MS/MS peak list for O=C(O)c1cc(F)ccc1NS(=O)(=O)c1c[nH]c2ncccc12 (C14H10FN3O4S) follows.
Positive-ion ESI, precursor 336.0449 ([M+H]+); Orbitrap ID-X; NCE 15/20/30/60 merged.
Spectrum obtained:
**Strong (30-100%)** 118.0523 [C7H6N2+]; 133.0395; 181.0066 [C7H5N2O2S+]; 336.0448 [C14H11FN3O4S+]
**Medium (5-30%)** 117.0445 [C7H5N2+]; 138.0349 [C7H5FNO+]; 155.0376
**Weak (0-5%)** 67.0414; 91.0415 [C6H5N+]; 94.0523; 197.9744; 225.0703; 253.0655; 254.0728; 318.0346 [C14H9FN3O3S+]
